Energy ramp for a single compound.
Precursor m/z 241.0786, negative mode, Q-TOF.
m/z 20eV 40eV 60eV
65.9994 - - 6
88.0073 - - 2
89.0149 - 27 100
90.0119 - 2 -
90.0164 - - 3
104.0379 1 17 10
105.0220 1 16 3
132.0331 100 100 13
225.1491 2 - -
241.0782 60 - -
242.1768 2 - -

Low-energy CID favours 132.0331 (C7H4N2O-), whereas high-energy CID favours 89.0149 (C5HN2-).
What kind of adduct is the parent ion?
[M-H]-
Which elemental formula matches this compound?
C14H11FN2O
Give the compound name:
1-[(3-fluorophenyl)methyl]-4-methyl-2-oxo-1,2-dihydropyridine-3-carbonitrile
Proposed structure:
c1cc(F)cc(Cn2ccc(C)c(C#N)c2=O)c1
